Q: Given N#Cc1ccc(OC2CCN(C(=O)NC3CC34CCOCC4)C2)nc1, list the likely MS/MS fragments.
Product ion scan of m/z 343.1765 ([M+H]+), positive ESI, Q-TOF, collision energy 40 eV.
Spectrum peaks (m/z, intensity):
TALL (above 30% of base peak) | 121.0402 173.0718 216.0773
MEDIUM (5-30%) | 70.0651 96.0445 103.0298 111.0811
SHORT (below 5%) | 68.0497 77.0382 78.0340 145.0770 158.0479
Collision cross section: 191.3
